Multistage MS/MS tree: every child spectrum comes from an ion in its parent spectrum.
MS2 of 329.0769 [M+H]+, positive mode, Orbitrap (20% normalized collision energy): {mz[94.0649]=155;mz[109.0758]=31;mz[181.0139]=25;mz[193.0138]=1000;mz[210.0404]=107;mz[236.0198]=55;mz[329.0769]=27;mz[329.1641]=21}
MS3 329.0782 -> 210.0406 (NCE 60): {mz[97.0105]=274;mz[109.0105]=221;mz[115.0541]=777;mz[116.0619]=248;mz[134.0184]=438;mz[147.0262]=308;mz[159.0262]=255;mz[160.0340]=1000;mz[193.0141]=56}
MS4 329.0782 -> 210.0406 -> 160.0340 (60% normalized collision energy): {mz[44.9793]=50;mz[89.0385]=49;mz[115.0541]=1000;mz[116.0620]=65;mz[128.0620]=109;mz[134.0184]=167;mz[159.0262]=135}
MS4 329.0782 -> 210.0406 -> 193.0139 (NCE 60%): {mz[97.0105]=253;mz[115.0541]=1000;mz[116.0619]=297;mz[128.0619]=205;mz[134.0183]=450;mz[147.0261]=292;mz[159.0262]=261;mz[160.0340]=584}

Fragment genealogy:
C17H17N2OS2+ -(C7H5NO)-> C10H12NS2+ -(H3N)-> C10H9S2+
Formula	C17H16N2OS2
Name	3-(2-{[2,2'-bithiophene]-5-yl}ethyl)-1-phenylurea
Smiles	O=C(NCCc1ccc(-c2cccs2)s1)Nc1ccccc1
